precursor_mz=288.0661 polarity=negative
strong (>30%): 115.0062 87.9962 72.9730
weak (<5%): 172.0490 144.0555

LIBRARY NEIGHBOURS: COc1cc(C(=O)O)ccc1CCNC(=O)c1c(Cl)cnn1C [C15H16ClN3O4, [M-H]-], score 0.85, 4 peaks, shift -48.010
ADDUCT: [M-H]-
FORMULA: C13H12ClN5O
SMILES: Cn1ncc(Cl)c1C(=O)Nc1nc2ccccc2n1C
INSTRUMENT: Bruker timsTOF Pro 2
COLLISION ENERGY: 40 eV
CCS: 164.8
